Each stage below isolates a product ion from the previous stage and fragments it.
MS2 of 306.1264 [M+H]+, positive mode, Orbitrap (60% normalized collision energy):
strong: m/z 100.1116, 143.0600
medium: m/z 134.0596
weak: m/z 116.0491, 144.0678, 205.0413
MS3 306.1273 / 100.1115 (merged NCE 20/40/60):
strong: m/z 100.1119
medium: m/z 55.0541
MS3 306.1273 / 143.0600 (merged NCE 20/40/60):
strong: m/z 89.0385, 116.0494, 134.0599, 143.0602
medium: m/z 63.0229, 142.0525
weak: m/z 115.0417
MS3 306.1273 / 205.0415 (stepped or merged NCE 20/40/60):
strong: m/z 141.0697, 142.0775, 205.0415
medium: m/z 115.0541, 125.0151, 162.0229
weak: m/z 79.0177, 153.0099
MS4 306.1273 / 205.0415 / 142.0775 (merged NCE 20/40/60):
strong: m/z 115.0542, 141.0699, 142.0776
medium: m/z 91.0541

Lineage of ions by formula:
C15H20N3O2S+, minus C9H6N2O2S gives C6H14N+
C15H20N3O2S+, minus C6H13NO2S gives C9H7N2+
FORMULA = C15H19N3O2S
SMILES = CC1CCN(S(=O)(=O)Nc2cccc3cccnc23)CC1
NAME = 4-methyl-N-(8-quinolinyl)-1-piperidinesulfonamide
